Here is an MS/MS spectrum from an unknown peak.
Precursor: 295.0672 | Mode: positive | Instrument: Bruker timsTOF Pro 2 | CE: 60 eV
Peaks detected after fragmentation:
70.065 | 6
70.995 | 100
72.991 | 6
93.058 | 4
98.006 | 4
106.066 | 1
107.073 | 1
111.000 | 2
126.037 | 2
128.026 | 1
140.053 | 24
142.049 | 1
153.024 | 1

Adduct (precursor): [M+H]+
Monoisotopic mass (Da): 294.0594
Formula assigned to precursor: C14H16ClN2OS+
Peak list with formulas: 140.053 C7H10NS+; 98.006 C4H4NS+; 93.058 C6H7N+
Which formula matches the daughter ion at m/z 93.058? C6H7N+
Neutral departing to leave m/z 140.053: C7H6ClNO
Which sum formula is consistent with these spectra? C14H15ClN2OS
RDBE: 8
List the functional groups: amide, benzene ring, thiazole, aryl chloride
Structural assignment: CC(C)c1nc(CC(=O)Nc2cccc(Cl)c2)cs1
